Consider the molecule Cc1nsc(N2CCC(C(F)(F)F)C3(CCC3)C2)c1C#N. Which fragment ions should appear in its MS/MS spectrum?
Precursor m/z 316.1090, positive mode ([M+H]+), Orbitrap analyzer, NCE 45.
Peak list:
5-30%: 67.054 [C5H7+]; 99.001; 109.045 [C7H6F+]; 115.035 [C6H5F2+]; 125.017 [C5H5N2S+]; 135.041 [C6H6F3+]; 152.027 [C6H6N3S+]; 192.099 [C9H13F3N+]; 256.090 [C14H14N3S+]; 316.110 [C14H17F3N3S+]. above 30% of base peak: 140.027 [C5H6N3S+]; 276.097 [C14H15FN3S+].
